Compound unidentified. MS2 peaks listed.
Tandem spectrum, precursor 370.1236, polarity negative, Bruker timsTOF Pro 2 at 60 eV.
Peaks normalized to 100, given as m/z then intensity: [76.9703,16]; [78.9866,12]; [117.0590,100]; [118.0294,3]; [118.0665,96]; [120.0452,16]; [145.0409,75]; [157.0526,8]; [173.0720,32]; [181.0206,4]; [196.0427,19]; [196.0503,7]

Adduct [M-H]- -> M = 370.1236 + 1.0073 = 371.1309 Da
Tolerance 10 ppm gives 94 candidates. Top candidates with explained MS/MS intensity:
C19H21N3O3S +1.4 ppm, 100%
C16H22FN3O4S -1.7 ppm, 97%
C17H26NO4PS -3.1 ppm, 99%
C15H25F3NO2PS +3.5 ppm, 97%
C13H22N7O2PS +4.2 ppm, 100%
Result: C19H21N3O3S (+1.4 ppm, RDBE 11). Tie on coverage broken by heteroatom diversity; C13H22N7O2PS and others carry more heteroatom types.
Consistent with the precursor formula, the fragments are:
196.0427 C9H10NO2S-, loss of C10H10N2O
173.0720 C10H9N2O-, loss of C9H11NO2S
145.0409 C8H5N2O-, loss of C11H15NO2S
118.0665 C8H8N-, loss of C11H12N2O3S
117.0590 C8H7N-, loss of C11H13N2O3S
Observed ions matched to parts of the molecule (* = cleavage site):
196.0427 *C(C)c1ccc(NS(C)(=O)=O)cc1
173.0720 *Nc1ccc2oc(C3CC3)nc2c1
Which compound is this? N-(4-{1-[(2-cyclopropyl-1,3-benzoxazol-5-yl)amino]ethyl}phenyl)methanesulfonamide, C19H21N3O3S, SMILES CC(Nc1ccc2oc(C3CC3)nc2c1)c1ccc(NS(C)(=O)=O)cc1.
